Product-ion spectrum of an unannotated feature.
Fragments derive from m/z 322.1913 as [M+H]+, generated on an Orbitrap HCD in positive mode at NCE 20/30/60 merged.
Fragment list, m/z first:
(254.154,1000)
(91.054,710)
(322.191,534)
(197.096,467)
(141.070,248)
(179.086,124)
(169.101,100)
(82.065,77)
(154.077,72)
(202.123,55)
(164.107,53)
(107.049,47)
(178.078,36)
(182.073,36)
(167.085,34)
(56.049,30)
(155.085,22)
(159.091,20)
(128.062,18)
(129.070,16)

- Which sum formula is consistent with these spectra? C20H23N3O
- SMILES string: c1ccc(COc2cccc(CNCCCn3ccnc3)c2)cc1
- What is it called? N-[3-(benzyloxy)benzyl]-N-[3-(1H-imidazol-1-yl)propyl]amine
